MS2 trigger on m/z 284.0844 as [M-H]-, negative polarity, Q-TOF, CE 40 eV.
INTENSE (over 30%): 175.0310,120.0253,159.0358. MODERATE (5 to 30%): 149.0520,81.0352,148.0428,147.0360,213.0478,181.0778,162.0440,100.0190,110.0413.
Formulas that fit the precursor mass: C15H12FN3O2 (+1.1 ppm), C9H18Cl2FN5 (-2.3 ppm), C14H17ClFNO2 (-5.3 ppm), C9H14F3N3O4 (-6.9 ppm), C8H17F2N5S2 (+8.2 ppm); 31 CHNOPSFCl formulas within 10 ppm
What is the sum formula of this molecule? C15H12FN3O2
Identify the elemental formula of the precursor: C15H11FN3O2-
Main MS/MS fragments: 159.0358 C9H4FN2-
Assigned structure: Cc1occc1C(=O)Nc1cnn(-c2ccccc2F)c1
